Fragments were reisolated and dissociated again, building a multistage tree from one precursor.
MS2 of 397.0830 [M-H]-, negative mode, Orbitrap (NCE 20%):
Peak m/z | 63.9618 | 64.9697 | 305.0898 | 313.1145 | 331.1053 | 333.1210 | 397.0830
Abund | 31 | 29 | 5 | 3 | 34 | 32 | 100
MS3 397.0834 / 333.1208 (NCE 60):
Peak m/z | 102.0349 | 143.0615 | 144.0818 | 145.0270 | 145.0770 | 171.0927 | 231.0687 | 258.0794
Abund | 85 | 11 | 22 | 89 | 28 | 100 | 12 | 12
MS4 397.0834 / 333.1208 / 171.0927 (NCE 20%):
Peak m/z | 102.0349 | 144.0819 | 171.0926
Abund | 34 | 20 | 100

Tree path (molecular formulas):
C18H16F3N2O3S-, minus O2S gives C18H16F3N2O-, minus C7H5F3O gives C11H11N2-
Top-ranked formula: C18H17F3N2O3S. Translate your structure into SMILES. O=C(Nc1ccc(N2CCCCS2(=O)=O)cc1)c1ccccc1C(F)(F)F.
